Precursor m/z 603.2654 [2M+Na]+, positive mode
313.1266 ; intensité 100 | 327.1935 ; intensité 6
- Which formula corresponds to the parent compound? C14H18N4O3
- What's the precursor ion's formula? C28H36N8NaO6+
- Rings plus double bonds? 8
- What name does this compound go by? 5-methoxy-N-[1-(2-methylcyclopropyl)-5-oxopyrrolidin-3-yl]pyrimidine-2-carboxamide
- SMILES: C1(C)CC1N1CC(NC(=O)c2ncc(OC)cn2)CC1=O
- MS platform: Bruker timsTOF Pro 2
- Energy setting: 20 eV
- Collision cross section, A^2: 290.1
